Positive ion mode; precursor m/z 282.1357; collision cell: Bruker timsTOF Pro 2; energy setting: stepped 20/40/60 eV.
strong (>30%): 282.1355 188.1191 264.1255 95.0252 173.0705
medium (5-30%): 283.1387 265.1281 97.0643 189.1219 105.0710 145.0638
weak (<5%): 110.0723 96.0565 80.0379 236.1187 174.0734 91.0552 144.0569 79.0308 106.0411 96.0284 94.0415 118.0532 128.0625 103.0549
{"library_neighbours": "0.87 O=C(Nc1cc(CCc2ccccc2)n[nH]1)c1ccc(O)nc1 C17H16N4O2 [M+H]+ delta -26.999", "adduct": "[M+H]+", "neutral_mass": "281.1277", "candidate_formulas": "C15H15N5O (+2.7 ppm), C13H20N3O2P (-3.2 ppm), C7H16F5N5O (+3.3 ppm); 18 CHNOPSFCl formulas within 10 ppm", "formula": "C15H15N5O", "fragments": "264.1255 C15H14N5+, 188.1191 C11H14N3+, 110.0723 C5H8N3+, 105.0710 C8H9+, 95.0252 C4H3N2O+", "neutral_losses": "H2O (water) to 264.1255", "groups": "amide, benzene ring, pyrazole", "smiles": "O=C(Nc1cc(CCc2ccccc2)n[nH]1)c1cc[nH]n1"}
